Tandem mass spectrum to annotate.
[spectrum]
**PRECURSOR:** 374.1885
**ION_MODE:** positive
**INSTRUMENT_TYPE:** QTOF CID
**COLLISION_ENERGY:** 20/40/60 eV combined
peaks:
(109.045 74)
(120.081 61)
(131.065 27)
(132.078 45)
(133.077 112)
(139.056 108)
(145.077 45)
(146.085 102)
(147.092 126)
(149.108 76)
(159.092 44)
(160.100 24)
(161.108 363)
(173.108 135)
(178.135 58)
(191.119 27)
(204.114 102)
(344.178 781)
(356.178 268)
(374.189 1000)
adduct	[M+H]+
formula	C20H24FN3O3
smiles	COc1ccc(F)cc1CC(=O)N1CCc2c(ncn2C)C12CCOCC2
